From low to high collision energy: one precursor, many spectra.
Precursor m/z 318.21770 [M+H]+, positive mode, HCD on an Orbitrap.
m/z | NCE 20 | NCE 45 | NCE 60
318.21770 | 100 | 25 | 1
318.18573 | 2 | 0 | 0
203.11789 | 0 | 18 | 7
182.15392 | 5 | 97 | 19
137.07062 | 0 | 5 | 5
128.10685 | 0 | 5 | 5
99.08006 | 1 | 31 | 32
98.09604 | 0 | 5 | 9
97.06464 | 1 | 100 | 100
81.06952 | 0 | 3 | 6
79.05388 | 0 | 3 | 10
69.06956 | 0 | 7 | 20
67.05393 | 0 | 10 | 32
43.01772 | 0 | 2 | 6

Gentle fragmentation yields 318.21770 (C18H28N3O2+) as the main ion, while stronger fragmentation makes 97.06464 (C6H9O+) the main ion.
Fragment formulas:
203.11789 C12H15N2O+; 182.15392 C11H20NO+; 99.08006 C6H11O+; 97.06464 C6H9O+; 69.06956 C5H9+; 67.05393 C5H7+
What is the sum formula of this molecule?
C18H27N3O2
Elucidated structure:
O=c1ccc(C2CC2)nn1C1CCN(CC2CCOCC2)CC1
